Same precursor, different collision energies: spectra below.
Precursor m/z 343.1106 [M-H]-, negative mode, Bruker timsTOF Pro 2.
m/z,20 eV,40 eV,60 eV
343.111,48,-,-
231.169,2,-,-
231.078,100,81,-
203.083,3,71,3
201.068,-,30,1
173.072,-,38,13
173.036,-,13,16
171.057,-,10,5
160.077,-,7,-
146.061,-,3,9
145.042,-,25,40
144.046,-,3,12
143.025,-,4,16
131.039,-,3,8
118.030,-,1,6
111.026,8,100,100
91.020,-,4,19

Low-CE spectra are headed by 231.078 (C12H11N2O3-); high-CE spectra are headed by 111.026 (C6H4FO-).
Fragment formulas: 231.078 C12H11N2O3-, 203.083 C11H11N2O2-, 173.072 C10H9N2O-, 173.036 C9H5N2O2-, 144.046 C9H6NO-, 143.025 C8H3N2O-, 111.026 C6H4FO-. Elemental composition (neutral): C18H17FN2O4. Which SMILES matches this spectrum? O=C(NC(C)COc1cccc(F)c1)c1cccc2c1OCC(=O)N2.
